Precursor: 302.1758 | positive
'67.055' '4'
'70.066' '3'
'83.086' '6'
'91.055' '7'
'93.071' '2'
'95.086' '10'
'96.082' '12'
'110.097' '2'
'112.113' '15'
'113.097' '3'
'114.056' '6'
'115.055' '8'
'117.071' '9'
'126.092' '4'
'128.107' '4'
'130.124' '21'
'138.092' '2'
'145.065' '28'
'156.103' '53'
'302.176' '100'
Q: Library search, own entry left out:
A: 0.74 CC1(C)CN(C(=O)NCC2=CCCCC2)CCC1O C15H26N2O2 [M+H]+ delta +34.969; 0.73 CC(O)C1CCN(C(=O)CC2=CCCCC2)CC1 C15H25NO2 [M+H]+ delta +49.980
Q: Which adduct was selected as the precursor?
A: [M+H]+
Q: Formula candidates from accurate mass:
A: C18H23NO3 (+2.4 ppm), C16H20FN5 (-5.8 ppm), C12H24N5O2P (+5.9 ppm), C13H23F4NO2 (+6.7 ppm), C15H27NO3S (-8.8 ppm); 17 CHNOPSFCl formulas within 10 ppm
Q: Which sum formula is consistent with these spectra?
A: C18H23NO3
Q: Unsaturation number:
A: 8
Q: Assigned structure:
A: CC(C(=O)N1CCC(C)(CO)CC1)c1cc2ccccc2o1
Q: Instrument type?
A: Bruker timsTOF Pro 2
Q: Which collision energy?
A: stepped 20/40/60 eV
Q: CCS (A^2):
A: 174.7
